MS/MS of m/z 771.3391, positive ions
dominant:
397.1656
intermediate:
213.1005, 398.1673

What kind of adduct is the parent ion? [2M+Na]+
Mass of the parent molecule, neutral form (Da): 374.1743
Formula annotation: C22H22N4O2
Which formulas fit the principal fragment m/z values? 213.1005 C11H14N2NaO+
Q: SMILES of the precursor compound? O=C(NCc1cccc2cccnc12)N1CC2CC(C1)c1cccc(=O)n1C2
MS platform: Bruker timsTOF Pro 2
CE: 60 eV
CCS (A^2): 260.3
